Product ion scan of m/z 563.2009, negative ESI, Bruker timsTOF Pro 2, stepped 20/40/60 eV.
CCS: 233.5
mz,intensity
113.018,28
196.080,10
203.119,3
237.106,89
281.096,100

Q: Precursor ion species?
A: [2M-H]-
Q: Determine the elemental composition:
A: C13H18N2O3S
Q: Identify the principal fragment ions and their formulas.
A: 281.096 C13H17N2O3S-; 237.106 C12H17N2OS-; 113.018 C4H5N2S-
Q: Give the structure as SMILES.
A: CC1CCCC(C(=O)NCc2nc(C(=O)O)cs2)C1
